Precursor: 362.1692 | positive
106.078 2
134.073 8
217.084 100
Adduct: [M+H]+
Candidate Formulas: C12H28ClN3O7 (+1.0 ppm), C16H22F3N3O3 (+1.7 ppm), C10H27N5O7S (-3.3 ppm), C11H25F2N5O4S (+6.6 ppm), C19H19N7O (-8.8 ppm); 67 CHNOPSFCl formulas within 10 ppm
Formula: C16H22F3N3O3
Precursor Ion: C16H23F3N3O3+
Smiles: Cc1cc(CN(C)C(C)C(=O)NC(N)=O)cc(C)c1OCC(F)(F)F
Instrument: Bruker timsTOF Pro 2
Collision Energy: 40 eV
Ccs: 181.9
